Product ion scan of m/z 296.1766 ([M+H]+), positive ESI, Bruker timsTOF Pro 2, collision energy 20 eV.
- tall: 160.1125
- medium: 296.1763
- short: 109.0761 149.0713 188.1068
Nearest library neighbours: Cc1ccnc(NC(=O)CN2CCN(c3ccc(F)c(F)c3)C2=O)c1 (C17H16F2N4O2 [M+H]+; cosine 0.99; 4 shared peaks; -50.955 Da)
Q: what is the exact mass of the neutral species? 295.1685
Which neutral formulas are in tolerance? C15H22FN3O2 (-1.0 ppm), C18H21N3O (+2.9 ppm), C12H23F2N3O3 (-4.8 ppm), C10H25N5O3S (+5.1 ppm); 14 CHNOPSFCl formulas within 10 ppm
Deduce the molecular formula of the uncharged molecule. C18H21N3O
Any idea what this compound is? N-[(pyridin-2-yl)methyl]-2-(2,3,4,5-tetrahydro-1H-1-benzazepin-1-yl)acetamide
Resolved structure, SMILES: O=C(CN1CCCCc2ccccc21)NCc1ccccn1
